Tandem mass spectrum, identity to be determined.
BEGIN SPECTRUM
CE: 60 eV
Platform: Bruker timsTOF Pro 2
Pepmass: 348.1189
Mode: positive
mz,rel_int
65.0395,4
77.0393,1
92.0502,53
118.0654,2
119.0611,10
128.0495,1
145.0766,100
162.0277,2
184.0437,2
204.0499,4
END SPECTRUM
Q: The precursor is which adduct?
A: [M+H]+
Q: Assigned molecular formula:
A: C15H12F3N7
Q: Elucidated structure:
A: CC(Nc1cc(C(F)(F)F)nc2ncnn12)c1nc2ccccc2[nH]1
